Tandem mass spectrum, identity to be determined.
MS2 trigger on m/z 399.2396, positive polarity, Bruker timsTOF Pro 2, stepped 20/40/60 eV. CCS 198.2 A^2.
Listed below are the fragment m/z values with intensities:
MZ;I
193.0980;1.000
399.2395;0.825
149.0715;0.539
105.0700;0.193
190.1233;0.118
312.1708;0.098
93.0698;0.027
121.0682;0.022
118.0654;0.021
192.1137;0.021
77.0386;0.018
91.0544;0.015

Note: [M+H]+ assumed; M = 399.2396 - 1.0073 = 398.2323 Da.
Filtering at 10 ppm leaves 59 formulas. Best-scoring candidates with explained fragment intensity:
C15H30N10OS -0.4 ppm, 100%
C22H30N4O3 +1.3 ppm, 99%
C20H35N2O4P -2.8 ppm, 99%
Fragment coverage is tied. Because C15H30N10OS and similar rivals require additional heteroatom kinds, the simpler C22H30N4O3 is chosen (+1.3 ppm; RDBE 10).
Assign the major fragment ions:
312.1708 C18H22N3O2+, loss of morpholine (C4H9NO)
193.0980 C10H13N2O2+, loss of C12H18N2O
190.1233 C12H16NO+, loss of C10H15N3O2
149.0715 C8H9N2O+, loss of C14H22N2O2
105.0700 C8H9+, loss of C14H22N4O3
Rough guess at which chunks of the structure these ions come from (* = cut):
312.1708 *Cc1ccccc1CNC(=O)c1nn(C)c2c1CC(C)OC2C
193.0980 *C(=O)c1nn(C)c2c1CC(C)OC2C
190.1233 *Cc1ccccc1CN1CCOCC1
105.0700 *Cc1ccccc1C*
Taken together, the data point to CC1Cc2c(C(=O)NCc3ccccc3CN3CCOCC3)nn(C)c2C(C)O1 (C22H30N4O3).
Record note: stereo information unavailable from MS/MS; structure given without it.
